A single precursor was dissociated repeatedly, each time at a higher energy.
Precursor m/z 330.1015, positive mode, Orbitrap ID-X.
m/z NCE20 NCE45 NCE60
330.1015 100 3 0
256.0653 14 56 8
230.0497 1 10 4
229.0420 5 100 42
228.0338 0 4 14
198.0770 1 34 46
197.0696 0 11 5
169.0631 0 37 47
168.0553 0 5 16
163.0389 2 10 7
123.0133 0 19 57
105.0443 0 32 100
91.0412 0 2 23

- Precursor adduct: [M+H]+
- For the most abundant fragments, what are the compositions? 256.0653 C12H10N5S+; 230.0497 C10H8N5S+; 228.0338 C10H6N5S+; 198.0770 C10H8N5+; 197.0696 C10H7N5+
- Deduce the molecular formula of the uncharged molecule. C15H15N5O2S
- Structure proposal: CCOC(=O)C(C)Sc1ccc2nnc(-c3cccnc3)n2n1
